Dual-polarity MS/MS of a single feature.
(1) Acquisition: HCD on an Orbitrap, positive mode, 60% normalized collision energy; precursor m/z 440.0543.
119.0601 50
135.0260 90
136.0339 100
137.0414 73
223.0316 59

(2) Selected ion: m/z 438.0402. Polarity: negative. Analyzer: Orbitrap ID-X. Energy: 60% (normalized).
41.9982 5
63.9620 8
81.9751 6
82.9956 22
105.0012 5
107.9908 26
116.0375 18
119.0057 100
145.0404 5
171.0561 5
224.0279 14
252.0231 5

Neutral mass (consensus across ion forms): 439.0470 from 440.0543 as [M+H]+; 439.0475 from 438.0402 as [M-H]-
Formula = C18H15F2N3O4S2
Fragments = from the [M-H]- precursor, 119.0057 C3HF2N2O-; 116.0375 C7H4N2-; 107.9908 C5H2NS-; 82.9956 C4H3S-; 63.9620 O2S-
Smiles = CC1CC(NC(=O)c2ccc(-c3noc(C(F)F)n3)cc2)c2ccsc2S1(=O)=O
